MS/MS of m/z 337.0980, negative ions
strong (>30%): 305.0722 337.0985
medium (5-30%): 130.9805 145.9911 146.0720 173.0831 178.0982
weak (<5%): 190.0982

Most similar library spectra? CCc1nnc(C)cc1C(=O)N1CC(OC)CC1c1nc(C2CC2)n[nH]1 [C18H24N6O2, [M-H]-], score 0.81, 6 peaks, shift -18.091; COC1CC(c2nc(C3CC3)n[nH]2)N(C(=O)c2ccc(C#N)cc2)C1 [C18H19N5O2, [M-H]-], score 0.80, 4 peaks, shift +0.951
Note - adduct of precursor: [M-H]-
Calc. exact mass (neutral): 338.1049
Possible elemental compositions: C8H17F3N4O7 (+1.0 ppm), C14H18N4O4S (+1.2 ppm), C12H21ClFN4O2P (-6.5 ppm); 81 CHNOPSFCl formulas within 10 ppm
Chemical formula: C14H18N4O4S
Key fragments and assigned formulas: 305.0722 C13H13N4O3S-; 146.0720 C8H8N3-; 130.9805 C4H3O3S-
How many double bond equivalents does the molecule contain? 8
Assigned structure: COC1CC(c2nc(C3CC3)n[nH]2)N(S(=O)(=O)c2ccco2)C1
Instrument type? Bruker timsTOF Pro 2
Collision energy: 20 eV
Collision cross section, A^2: 171.9
